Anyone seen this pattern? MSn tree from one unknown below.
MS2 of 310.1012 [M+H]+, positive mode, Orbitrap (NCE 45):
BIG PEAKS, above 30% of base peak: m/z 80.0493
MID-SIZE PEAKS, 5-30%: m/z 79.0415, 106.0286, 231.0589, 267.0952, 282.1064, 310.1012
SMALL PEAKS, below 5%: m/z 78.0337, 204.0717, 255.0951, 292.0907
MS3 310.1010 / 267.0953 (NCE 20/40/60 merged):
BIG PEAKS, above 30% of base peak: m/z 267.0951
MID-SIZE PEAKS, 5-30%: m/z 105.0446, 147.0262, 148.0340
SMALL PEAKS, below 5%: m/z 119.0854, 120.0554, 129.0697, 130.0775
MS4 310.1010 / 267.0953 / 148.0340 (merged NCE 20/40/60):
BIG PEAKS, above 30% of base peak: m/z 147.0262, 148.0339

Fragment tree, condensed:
C17H16N3OS+, minus CHNO gives C16H15N2S+
Question: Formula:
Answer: C17H15N3OS
Question: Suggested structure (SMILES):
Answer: Cc1ccc(-c2csc(NC(=O)c3ccncc3)n2)cc1C
